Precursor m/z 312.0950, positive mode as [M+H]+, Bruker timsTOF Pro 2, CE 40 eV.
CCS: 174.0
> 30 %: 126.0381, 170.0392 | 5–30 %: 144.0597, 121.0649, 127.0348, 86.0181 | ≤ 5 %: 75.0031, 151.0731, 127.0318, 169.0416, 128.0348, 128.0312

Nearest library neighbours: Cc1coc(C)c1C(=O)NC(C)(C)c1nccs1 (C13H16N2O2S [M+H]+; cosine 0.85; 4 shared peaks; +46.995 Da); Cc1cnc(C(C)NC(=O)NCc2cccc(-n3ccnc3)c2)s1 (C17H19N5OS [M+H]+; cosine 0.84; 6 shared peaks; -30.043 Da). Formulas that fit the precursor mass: C12H17N5OS2 (+0.9 ppm), C9H10FN9O3 (-4.3 ppm), C8H17ClF3N3O4 (+5.6 ppm), C10H14N7O3P (-5.9 ppm); 50 CHNOPSFCl formulas within 10 ppm. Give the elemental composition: C12H17N5OS2. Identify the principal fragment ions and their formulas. 170.0392 C6H8N3OS+; 169.0416 C7H9N2OS+; 144.0597 C5H10N3S+; 127.0318 C5H7N2S+; 126.0381 C6H8NS+. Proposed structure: CCCc1nnc(NC(=O)NCc2nc(C)c(C)s2)s1.
